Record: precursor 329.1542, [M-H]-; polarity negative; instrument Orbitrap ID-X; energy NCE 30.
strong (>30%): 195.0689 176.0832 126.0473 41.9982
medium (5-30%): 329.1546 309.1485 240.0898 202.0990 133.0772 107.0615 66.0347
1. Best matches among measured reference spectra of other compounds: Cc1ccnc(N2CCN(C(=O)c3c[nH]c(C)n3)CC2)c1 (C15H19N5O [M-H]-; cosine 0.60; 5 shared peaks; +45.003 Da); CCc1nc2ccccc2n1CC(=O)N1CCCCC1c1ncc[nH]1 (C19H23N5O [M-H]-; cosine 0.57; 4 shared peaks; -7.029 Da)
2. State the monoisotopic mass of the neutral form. 330.1604
3. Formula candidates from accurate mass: C14H24FN4O2P (-1.9 ppm), C16H19FN6O (+3.1 ppm), C17H28Cl2N2 (-4.5 ppm); 23 CHNOPSFCl formulas within 5 ppm
4. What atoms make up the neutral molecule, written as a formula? C16H19FN6O
5. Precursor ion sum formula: C16H18FN6O-
6. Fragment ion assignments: 195.0689 C8H8FN4O-; 176.0832 C9H10N3O-; 133.0772 C8H9N2-; 126.0473 C5H5FN3-; 41.9982 CNO-
7. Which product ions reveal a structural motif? 41.9982 = cyanate
8. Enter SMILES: N1(C(=O)c2cc(C3CC3)[nH]n2)CCN(c2ncnc(C)c2F)CC1
